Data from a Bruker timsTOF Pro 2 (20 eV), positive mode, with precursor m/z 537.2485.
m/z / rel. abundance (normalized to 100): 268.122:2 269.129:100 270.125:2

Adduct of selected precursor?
[2M+H]+
Theoretical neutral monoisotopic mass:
268.1212
Neutral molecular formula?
C16H16N2O2
State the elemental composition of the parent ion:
C32H33N4O4+
Note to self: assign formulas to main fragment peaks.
269.129 C16H17N2O2+
